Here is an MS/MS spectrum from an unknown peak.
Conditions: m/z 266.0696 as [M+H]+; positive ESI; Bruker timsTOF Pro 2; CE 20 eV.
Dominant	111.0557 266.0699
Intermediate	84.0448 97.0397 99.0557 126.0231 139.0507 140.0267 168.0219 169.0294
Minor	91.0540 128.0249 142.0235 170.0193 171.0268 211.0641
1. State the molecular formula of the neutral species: C12H12ClN3O2
2. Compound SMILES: Cn1cc(OCC(=O)Nc2cccc(Cl)c2)cn1
3. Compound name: N-(3-chlorophenyl)-2-[(1-methyl-1H-pyrazol-4-yl)oxy]acetamide
